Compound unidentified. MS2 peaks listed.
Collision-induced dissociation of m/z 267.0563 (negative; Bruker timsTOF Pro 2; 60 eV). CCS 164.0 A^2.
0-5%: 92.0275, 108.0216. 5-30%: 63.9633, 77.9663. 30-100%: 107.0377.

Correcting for [M-H]-, the parent compound comes out at 267.0563 + 1.0073 = 268.0636 Da.
Against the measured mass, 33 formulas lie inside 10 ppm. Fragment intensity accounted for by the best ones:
C10H12N4O3S +2.1 ppm, 100%
C7H13FN4O4S -2.2 ppm, 100%
C8H17N2O4PS -4.1 ppm, 100%
Tied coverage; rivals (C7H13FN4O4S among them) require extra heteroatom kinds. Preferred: C10H12N4O3S, +2.1 ppm, RDBE 7.
My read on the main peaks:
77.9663 NO2S-, loss of C10H11N3O
63.9633 O2S-, loss of C10H11N4O
Assign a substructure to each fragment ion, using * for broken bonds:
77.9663 *S(N)(=O)=O
Our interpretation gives 4-[(1-methyl-1H-1,2,4-triazol-5-yl)methoxy]benzene-1-sulfonamide (C10H12N4O3S): Cn1ncnc1COc1ccc(S(N)(=O)=O)cc1
